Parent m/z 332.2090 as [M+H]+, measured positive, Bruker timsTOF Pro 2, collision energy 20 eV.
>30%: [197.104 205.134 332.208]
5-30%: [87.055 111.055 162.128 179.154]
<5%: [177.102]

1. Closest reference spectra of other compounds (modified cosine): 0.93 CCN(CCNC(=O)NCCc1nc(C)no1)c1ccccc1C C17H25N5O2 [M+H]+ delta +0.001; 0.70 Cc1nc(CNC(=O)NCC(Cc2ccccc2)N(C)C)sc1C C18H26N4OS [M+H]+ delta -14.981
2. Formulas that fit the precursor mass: C15H30N3O3P (-2.3 ppm), C17H25N5O2 (+2.7 ppm), C14H29N5O2S (-7.5 ppm), C12H23F2N9 (-8.2 ppm), C14H26F5N3 (-9.0 ppm); 16 CHNOPSFCl formulas within 10 ppm
3. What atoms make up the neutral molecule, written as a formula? C17H25N5O2
4. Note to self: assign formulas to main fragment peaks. 205.134 C12H17N2O+, 197.104 C8H13N4O2+, 179.154 C11H19N2+, 111.055 C5H7N2O+, 87.055 C3H7N2O+
5. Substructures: aniline nitrogen; urea; benzene ring
6. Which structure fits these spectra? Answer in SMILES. CCN(CCNC(=O)NCCc1nc(C)no1)c1cccc(C)c1
7. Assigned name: 1-{2-[ethyl(3-methylphenyl)amino]ethyl}-3-[2-(3-methyl-1,2,4-oxadiazol-5-yl)ethyl]urea
